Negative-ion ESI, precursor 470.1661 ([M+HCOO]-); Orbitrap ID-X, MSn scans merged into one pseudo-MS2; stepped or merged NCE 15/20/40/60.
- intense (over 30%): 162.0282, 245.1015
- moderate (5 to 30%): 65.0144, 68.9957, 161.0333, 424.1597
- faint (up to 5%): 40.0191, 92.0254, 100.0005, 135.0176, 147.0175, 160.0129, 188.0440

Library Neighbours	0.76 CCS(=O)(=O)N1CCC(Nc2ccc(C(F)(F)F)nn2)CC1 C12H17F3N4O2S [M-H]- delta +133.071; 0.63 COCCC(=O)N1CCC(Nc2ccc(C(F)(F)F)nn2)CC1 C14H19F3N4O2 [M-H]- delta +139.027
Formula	C19H22F3N5O3
Smiles	COc1ccc(NC(=O)N2CCC(Nc3cc(C(F)(F)F)ncn3)CC2)cc1OC
